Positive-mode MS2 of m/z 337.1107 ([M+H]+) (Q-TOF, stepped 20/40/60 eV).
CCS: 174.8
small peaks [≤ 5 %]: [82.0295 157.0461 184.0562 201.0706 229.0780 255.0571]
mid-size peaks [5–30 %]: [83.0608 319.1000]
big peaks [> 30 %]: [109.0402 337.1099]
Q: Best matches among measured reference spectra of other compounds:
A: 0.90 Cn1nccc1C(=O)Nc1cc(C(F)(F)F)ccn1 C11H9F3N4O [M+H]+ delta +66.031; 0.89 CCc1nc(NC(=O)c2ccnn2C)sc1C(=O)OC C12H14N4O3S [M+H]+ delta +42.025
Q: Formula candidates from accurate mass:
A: C18H16N4OS (-3.1 ppm), C18H13FN4O2 (+3.5 ppm), C15H17FN4O2S (-6.5 ppm), C14H24O5S2 (-9.2 ppm), C9H23Cl2FN6S (-9.4 ppm); 83 CHNOPSFCl formulas within 10 ppm
Q: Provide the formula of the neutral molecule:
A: C18H13FN4O2
Q: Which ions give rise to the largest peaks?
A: 319.1000 C18H12FN4O+; 255.0571 C14H8FN2O2+; 109.0402 C5H5N2O+; 83.0608 C4H7N2+
Q: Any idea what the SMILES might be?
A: Cn1cc(C(=O)Nc2ccc(Oc3ccccc3C#N)c(F)c2)cn1
